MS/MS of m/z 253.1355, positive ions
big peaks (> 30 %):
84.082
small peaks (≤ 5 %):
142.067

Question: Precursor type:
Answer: [M+H]+
Question: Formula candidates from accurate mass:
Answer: C6H17FN8S (+0.5 ppm), C14H21O2P (+1.2 ppm), C10H18F2N2O3 (-1.3 ppm), C13H17FN2O2 (+3.2 ppm); 11 CHNOPSFCl formulas within 10 ppm
Question: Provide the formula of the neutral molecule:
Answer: C13H17FN2O2
Question: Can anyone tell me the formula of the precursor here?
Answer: C13H18FN2O2+
Question: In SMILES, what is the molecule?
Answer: COc1cc(F)cc(NC(=O)C2CCCCN2)c1
Question: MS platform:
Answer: Bruker timsTOF Pro 2
Question: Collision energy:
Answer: 40 eV
Question: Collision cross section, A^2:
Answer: 164.3
